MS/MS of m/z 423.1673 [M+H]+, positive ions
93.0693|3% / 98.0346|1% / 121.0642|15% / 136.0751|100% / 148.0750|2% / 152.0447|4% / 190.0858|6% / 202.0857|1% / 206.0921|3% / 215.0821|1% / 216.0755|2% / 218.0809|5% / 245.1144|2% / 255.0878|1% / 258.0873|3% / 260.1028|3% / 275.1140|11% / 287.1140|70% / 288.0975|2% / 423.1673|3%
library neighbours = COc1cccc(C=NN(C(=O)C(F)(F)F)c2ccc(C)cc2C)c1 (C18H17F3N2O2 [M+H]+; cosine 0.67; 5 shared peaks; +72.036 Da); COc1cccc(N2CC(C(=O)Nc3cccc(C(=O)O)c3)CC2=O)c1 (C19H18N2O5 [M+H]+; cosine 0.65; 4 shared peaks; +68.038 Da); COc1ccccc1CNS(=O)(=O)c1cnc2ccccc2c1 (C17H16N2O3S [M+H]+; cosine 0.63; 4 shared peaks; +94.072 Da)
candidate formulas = C16H32F2O6S2 (-1.9 ppm), C22H22N4O5 (+2.4 ppm), C21H33Cl2FOS (-3.1 ppm), C17H28ClF5N2S (+4.3 ppm); 90 CHNOPSFCl formulas within 5 ppm
formula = C22H22N4O5
rdbe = 14
groups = amide; lactam; methoxy; benzene ring
name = N-{5-[1-(4-methoxyphenyl)-5-oxopyrrolidin-3-yl]-1,3,4-oxadiazol-2-yl}-2-(4-methylphenoxy)acetamide
smiles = COc1ccc(N2CC(c3nnc(NC(=O)COc4ccc(C)cc4)o3)CC2=O)cc1
instrument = Orbitrap ID-X
collision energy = NCE 30
